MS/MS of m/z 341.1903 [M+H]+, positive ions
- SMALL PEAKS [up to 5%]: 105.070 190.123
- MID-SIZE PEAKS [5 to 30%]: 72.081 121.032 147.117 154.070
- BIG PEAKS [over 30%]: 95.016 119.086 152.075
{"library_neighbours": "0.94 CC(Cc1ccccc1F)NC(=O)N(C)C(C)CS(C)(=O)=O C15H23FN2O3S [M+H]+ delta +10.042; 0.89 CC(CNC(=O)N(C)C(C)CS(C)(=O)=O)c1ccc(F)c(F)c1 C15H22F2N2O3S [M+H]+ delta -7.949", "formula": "C17H28N2O3S", "fragments": "152.075 C5H14NO2S+; 147.117 C11H15+; 119.086 C9H11+; 95.016 C2H7O2S+; 72.081 C4H10N+", "name": "1-[1-(3,5-dimethylphenyl)propan-2-yl]-3-(1-methanesulfonylpropan-2-yl)-3-methylurea", "smiles": "Cc1cc(C)cc(CC(C)NC(=O)N(C)C(C)CS(C)(=O)=O)c1", "instrument": "Bruker timsTOF Pro 2", "collision_energy": "40 eV", "ccs": "177.5"}
